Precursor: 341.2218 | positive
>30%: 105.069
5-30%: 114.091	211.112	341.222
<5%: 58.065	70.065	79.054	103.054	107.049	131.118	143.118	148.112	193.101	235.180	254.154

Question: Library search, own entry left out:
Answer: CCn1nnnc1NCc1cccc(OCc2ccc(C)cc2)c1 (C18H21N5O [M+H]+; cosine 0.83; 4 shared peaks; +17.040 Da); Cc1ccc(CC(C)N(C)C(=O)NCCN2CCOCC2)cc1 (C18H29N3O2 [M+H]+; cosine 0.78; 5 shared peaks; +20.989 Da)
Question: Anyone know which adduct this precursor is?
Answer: [M+H]+
Question: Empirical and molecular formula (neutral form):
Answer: C21H28N2O2
Question: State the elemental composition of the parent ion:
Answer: C21H29N2O2+
Question: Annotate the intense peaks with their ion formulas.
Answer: 211.112 C15H15O+; 114.091 C6H12NO+; 105.069 C8H9+
Question: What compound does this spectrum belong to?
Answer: N-{2-[(4-methylbenzyl)oxy]benzyl}-2-(morpholin-4-yl)ethanamine
Question: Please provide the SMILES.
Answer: Cc1ccc(COc2ccccc2CNCCN2CCOCC2)cc1
Question: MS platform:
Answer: Orbitrap ID-X
Question: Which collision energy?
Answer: merged NCE 20/30/60
